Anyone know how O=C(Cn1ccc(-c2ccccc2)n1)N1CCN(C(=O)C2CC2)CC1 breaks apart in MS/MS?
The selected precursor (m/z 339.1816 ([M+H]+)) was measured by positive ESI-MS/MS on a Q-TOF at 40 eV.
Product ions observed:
       Mass  norm. int.
    69.0334          13
    87.0917          27
    99.0920          12
   130.0655          12
   157.0765         100
   185.0715          39
   228.1129           8
   271.1558          53
